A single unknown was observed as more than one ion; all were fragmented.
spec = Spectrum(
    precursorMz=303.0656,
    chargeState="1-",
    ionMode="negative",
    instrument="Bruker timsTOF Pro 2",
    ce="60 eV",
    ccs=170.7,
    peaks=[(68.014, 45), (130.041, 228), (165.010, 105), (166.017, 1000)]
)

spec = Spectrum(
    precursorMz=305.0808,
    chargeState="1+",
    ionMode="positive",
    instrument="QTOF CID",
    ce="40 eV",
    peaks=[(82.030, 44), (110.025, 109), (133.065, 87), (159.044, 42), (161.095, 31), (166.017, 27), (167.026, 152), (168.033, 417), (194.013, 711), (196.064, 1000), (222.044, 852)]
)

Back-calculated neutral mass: 304.0729 from 303.0656 as [M-H]-; 304.0735 from 305.0808 as [M+H]+.
Question: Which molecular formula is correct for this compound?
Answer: C14H13ClN4O2
Question: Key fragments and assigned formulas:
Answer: from the [M+H]+ precursor, 222.044 C10H9ClN3O+, 196.064 C9H11ClN3+, 194.013 C8H5ClN3O+, 168.033 C7H7ClN3+, 110.025 C5H4NO2+
Question: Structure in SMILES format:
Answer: CCn1c(NC(=O)Cc2ccon2)nc2cc(Cl)ccc21
